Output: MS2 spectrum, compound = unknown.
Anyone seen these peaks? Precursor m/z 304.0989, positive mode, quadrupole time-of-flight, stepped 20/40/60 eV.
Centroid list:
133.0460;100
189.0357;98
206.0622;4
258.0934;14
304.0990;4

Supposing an [M+H]+ ion, M works out to 304.0989 - 1.0073 = 303.0916 Da.
Formula: C16H14FNO4, +3.1 ppm, RDBE 10 (one of 48 candidates at 10 ppm).
Formulas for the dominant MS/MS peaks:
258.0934 C15H13FNO2+, loss of formic acid (or H2O + CO) (CH2O2)
206.0622 C11H9FNO2+, loss of C5H6O2
189.0357 C11H6FO2+, loss of C5H9NO2
133.0460 C9H6F+, loss of C7H9NO4
Annotation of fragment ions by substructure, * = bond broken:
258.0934 *C(NC(=O)c1ccc(-c2ccc(F)cc2)o1)C1CC1
206.0622 *NC(=O)c1ccc(-c2ccc(F)cc2)o1
189.0357 *C(=O)c1ccc(-c2ccc(F)cc2)o1
ID: O=C(NC(C(=O)O)C1CC1)c1ccc(-c2ccc(F)cc2)o1  FORMULA: C16H14FNO4
